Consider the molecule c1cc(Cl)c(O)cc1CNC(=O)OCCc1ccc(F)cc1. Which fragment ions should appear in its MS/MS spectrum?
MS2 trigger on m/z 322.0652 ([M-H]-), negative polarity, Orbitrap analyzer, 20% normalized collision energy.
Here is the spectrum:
above 30% of base peak	120.0448 200.0111 322.0634
5-30%	146.0241 156.0214 164.0343 182.0005
